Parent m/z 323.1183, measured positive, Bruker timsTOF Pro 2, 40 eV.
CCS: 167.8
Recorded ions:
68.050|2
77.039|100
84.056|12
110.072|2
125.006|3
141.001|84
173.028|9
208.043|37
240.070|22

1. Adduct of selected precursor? [M+H]+
2. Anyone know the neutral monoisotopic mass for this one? 322.1100
3. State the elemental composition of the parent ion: C14H19N4O3S+
4. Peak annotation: 208.043 C10H10NO2S+, 141.001 C6H5O2S+, 77.039 C6H5+
5. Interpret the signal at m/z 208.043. C10H10NO2S+
6. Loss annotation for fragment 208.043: C4H9N3O
7. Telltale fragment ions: 77.039 = phenyl
8. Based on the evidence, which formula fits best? C14H18N4O3S
9. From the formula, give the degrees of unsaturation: 8
10. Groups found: methoxy, sulfonamide, benzene ring, pyrrolidine
11. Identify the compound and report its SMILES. COC1CC(c2nncn2C)N(S(=O)(=O)c2ccccc2)C1
